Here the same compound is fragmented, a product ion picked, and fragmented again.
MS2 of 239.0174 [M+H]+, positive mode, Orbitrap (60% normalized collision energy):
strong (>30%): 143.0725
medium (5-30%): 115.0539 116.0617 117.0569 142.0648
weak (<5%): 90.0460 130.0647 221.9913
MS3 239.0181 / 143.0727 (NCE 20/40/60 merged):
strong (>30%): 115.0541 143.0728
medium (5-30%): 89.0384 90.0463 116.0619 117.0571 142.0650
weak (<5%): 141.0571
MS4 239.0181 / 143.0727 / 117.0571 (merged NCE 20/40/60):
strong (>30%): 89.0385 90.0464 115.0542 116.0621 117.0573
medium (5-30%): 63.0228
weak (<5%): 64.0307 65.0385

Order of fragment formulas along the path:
C10H12BrN2+, minus BrH3N gives C10H9N+, minus C2H2 gives C8H7N+
1. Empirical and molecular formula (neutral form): C10H11BrN2
2. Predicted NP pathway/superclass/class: Alkaloids / Tryptophan alkaloids
3. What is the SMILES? NCCc1c[nH]c2cc(Br)ccc12
4. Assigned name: 2-(6-bromo-1H-indol-3-yl)ethanamine
5. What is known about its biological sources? Didemnum candidum
